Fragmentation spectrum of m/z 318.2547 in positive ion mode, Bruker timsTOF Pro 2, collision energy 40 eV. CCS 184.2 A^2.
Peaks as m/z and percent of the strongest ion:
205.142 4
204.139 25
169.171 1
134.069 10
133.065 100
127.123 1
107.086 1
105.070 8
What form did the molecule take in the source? [M+H]+
What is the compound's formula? C19H31N3O
Structure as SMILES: CCN1CCN(CC(C)CNC(=O)c2ccc(C)c(C)c2)CC1
Identified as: N-{2-[(4-ethylpiperazin-1-yl)methyl]propyl}-3,4-dimethylbenzamide
